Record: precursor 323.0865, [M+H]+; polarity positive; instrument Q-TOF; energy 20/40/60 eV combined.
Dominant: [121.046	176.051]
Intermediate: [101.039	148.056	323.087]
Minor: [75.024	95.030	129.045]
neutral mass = 322.0787
precursor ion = C15H16FN2O3S+
fragments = 176.051 C10H7FNO+; 148.056 C9H7FN+
formula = C15H15FN2O3S
rdbe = 9
groups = sulfonamide; benzene ring; aryl fluoride; alkyne
smiles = C#CCN(Cc1coc(-c2ccc(F)cc2)n1)S(=O)(=O)CC
